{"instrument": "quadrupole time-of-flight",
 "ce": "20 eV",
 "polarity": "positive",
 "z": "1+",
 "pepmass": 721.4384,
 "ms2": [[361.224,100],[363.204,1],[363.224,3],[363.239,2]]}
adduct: [2M+H]+
formula: C19H28N4O3
fragments: 361.224 C19H29N4O3+
